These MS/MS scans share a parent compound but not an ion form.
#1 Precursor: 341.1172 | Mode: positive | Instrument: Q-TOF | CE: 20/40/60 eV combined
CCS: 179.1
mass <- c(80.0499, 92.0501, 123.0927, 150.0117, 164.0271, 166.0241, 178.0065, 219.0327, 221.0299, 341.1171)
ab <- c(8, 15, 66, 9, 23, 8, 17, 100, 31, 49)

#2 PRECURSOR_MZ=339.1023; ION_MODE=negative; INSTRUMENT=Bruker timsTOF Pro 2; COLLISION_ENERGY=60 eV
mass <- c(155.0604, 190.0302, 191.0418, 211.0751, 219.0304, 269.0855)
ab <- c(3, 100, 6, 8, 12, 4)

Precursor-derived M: 340.1099 from 341.1172 as [M+H]+; 340.1096 from 339.1023 as [M-H]-.
Q: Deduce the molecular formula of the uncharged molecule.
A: C18H17ClN4O
Q: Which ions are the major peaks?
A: from the [M+H]+ precursor, 219.0327 C11H8ClN2O+; 123.0927 C7H11N2+; 92.0501 C6H6N+; 80.0499 C5H6N+
Q: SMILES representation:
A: Cc1[nH]c(-c2cccc(Cl)c2)nc1C(=O)N(C)Cc1ccccn1
